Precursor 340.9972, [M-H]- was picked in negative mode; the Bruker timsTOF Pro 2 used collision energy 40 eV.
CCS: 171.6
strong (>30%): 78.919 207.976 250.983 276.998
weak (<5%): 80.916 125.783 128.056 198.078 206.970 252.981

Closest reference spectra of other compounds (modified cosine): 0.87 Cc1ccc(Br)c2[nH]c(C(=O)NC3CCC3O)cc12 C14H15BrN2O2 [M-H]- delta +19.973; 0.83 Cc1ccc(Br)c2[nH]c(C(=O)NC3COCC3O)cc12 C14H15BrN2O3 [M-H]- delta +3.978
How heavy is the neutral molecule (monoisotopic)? 342.0038
Molecular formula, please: C13H15BrN2O2S
Formula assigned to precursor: C13H14BrN2O2S-
Which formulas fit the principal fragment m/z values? 250.983 C10H8BrN2O-, 207.976 C9H7BrN-, 78.919 Br-
Annotated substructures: amide; benzene ring; indole; aryl bromide
Identified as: 7-bromo-N-(2-methanesulfinylethyl)-4-methyl-1H-indole-2-carboxamide
Inferred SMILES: Cc1ccc(Br)c2[nH]c(C(=O)NCCS(C)=O)cc12
